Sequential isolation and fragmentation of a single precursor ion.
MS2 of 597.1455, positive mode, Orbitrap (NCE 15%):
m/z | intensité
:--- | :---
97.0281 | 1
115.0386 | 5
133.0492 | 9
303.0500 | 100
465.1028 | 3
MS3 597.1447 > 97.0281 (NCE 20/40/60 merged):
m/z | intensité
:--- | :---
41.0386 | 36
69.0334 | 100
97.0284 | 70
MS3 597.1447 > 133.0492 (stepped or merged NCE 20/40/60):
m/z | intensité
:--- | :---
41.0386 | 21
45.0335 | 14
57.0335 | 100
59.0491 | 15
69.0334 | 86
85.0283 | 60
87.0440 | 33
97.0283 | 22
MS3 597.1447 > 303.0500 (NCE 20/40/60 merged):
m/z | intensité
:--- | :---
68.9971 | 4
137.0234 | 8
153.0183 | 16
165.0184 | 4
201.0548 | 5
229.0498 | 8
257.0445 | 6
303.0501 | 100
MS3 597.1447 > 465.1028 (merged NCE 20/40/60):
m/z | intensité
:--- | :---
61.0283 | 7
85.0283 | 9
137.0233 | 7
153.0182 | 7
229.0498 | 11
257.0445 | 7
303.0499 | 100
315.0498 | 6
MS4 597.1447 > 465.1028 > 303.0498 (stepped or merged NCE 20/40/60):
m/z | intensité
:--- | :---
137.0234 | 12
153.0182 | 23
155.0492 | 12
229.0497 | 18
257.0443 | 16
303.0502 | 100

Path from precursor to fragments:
C26H29O16+ -(C21H24O14)-> C5H5O2+
C26H29O16+ -(C21H20O12)-> C5H9O4+
C26H29O16+ -(C11H18O9)-> C15H11O7+
C26H29O16+ -(C5H8O4)-> C21H21O12+ -(C6H10O5)-> C15H11O7+
Question: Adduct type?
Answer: [M+H]+
Question: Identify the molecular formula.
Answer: C26H28O16
Question: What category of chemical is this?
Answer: Phenylpropanoids and polyketides > Flavonoids > Flavonoid glycosides
Question: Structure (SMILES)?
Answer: O=c1c(OC2OC(CO)C(O)C(O)C2OC2OCC(O)(CO)C2O)c(-c2ccc(O)c(O)c2)oc2cc(O)cc(O)c12
Question: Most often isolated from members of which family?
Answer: Asteraceae
